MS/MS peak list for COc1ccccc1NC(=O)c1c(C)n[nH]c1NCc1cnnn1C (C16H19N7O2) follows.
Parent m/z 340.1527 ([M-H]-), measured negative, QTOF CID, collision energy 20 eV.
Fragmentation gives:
mzs = np.array([191.105, 217.085, 244.097, 257.105, 340.153])
intensities = np.array([22, 196, 146, 1000, 859])
CCS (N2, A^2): 179.4
